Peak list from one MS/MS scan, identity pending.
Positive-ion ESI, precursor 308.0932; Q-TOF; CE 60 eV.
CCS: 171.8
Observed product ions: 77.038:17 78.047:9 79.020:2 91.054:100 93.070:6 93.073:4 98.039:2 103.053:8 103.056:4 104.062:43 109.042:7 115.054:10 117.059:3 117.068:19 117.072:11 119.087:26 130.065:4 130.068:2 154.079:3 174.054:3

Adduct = [M+Na]+
Precursor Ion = C13H19NNaO4S+
Diagnostic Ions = 91.054 = benzyl/tropylium, 77.038 = phenyl
Formula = C13H19NO4S
Smiles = c1cc(CS(=O)(=O)N(C)C(C)C(=O)O)ccc1CC
